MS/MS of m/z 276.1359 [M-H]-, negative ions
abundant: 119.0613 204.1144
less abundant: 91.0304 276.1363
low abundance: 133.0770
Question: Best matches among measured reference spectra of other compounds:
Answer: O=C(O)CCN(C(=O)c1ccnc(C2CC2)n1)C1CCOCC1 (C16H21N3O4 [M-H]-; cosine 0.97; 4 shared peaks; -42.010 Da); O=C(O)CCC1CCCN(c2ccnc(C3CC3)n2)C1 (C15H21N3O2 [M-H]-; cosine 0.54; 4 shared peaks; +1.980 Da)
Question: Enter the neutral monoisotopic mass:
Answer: 277.1426
Question: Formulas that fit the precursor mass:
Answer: C14H19N3O3 (+1.9 ppm), C12H21F2N3S (+2.7 ppm), C12H24NO4P (-4.0 ppm), C9H20ClN7O (+5.0 ppm), C8H20N7O2P (+5.7 ppm); 11 CHNOPSFCl formulas within 10 ppm
Question: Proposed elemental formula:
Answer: C14H19N3O3
Question: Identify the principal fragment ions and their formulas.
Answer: 204.1144 C11H14N3O-, 119.0613 C7H7N2-, 91.0304 C5H3N2-
Question: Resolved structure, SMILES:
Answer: CC(C)N(CCC(=O)O)C(=O)c1ccnc(C2CC2)n1
Question: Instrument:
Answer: Bruker timsTOF Pro 2
Question: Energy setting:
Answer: stepped 20/40/60 eV
Question: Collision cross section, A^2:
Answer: 172.1
